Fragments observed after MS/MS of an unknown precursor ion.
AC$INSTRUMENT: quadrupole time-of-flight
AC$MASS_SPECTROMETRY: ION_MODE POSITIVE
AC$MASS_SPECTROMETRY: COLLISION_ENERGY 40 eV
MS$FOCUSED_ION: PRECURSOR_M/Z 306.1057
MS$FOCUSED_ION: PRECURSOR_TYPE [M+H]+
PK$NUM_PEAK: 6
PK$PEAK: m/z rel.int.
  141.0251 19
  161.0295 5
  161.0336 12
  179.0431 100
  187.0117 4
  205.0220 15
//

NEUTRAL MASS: 305.0987
PRECURSOR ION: C12H15F3N3O3+
FRAGMENTS: 205.0220 C7H4F3N2O2+, 179.0431 C6H6F3N2O+, 141.0251 C6H3F2N2+
FORMULA: C12H14F3N3O3
RDBE: 6
GROUPS: urea; pyridine; trifluoromethyl
SMILES: C(=O)(Nc1cc(C(F)(F)F)c[nH]c1=O)NC1CCOCC1
